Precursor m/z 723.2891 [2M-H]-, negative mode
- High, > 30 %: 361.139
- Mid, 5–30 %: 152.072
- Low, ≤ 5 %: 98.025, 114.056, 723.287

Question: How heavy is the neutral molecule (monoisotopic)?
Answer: 362.1478
Question: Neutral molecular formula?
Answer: C18H22N2O6
Question: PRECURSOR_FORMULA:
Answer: C36H43N4O12-
Question: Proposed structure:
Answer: COc1ccc(N2CC(C(=O)N3CCC(C(=O)O)C3)CC2=O)cc1OC
Question: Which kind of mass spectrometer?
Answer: Bruker timsTOF Pro 2
Question: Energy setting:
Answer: stepped 20/40/60 eV
Question: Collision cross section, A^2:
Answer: 256.6
